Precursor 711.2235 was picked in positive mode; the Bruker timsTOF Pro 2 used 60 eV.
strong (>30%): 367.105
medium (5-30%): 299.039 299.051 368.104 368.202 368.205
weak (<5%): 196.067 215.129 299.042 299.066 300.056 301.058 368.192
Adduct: [2M+Na]+
Neutral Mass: 344.1154
Formula: C13H20N4O5S
Smiles: Cn1cc(S(=O)(=O)N(CC(N)=O)C2CCCC2)c(=O)n(C)c1=O
